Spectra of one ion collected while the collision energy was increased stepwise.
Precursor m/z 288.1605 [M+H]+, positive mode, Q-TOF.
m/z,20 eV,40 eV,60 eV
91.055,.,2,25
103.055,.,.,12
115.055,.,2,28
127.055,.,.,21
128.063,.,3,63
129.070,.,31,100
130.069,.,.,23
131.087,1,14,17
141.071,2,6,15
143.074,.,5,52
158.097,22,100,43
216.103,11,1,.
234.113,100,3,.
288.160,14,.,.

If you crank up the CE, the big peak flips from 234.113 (C13H16NO3+) to 129.070 (C10H9+).
- For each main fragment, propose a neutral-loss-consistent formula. 234.113 C13H16NO3+; 216.103 C13H14NO2+; 158.097 C11H12N+; 143.074 C10H9N+; 141.071 C11H9+; 131.087 C10H11+; 129.070 C10H9+; 128.063 C10H8+
- So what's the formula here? C17H21NO3
- Best-matching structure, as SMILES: O=C(COCC1CC1)N1CCC2(C1)OCc1ccccc12
- Name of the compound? 2-(cyclopropylmethoxy)-1-{3H-spiro[2-benzofuran-1,3'-pyrrolidin]-1'-yl}ethan-1-one
